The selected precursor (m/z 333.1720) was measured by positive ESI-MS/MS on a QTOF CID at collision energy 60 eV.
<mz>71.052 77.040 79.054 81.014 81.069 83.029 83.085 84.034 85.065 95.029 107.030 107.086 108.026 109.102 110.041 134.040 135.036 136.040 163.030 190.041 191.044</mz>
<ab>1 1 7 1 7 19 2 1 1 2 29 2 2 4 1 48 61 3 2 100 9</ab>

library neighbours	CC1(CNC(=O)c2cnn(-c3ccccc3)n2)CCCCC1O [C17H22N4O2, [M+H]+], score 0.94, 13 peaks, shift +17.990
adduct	[M+H]+
neutral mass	332.1649
formula	C17H21FN4O2
fragments	190.041 C9H5FN3O+, 109.102 C8H13+, 81.069 C6H9+, 79.054 C6H7+
rdbe	9
smiles	CC(C)(CO)C(NC(=O)c1cnn(-c2ccc(F)cc2)n1)C1CC1
